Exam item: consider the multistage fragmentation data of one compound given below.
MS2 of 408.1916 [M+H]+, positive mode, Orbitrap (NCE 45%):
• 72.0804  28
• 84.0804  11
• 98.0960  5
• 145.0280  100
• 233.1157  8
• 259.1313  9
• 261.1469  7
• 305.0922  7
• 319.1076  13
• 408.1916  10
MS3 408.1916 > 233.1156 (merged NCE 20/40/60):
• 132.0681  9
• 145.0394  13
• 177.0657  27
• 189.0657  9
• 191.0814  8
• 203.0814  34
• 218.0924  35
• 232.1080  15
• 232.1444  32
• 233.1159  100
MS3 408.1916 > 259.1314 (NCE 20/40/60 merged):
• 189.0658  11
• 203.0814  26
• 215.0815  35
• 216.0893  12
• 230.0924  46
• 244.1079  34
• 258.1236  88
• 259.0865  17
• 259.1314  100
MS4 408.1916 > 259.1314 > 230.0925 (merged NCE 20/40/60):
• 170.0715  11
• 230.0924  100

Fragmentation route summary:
C23H26N3O4+ -(C11H11O2)-> C12H15N3O2+
C23H26N3O4+ -(C9H9O2)-> C14H17N3O2+ -(C2H5)-> C12H12N3O2+
Elemental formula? C23H25N3O4
Resolved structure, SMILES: CCN1CCN(c2ccc(C(=O)OC)cc2NC(=O)c2cc3ccccc3o2)CC1
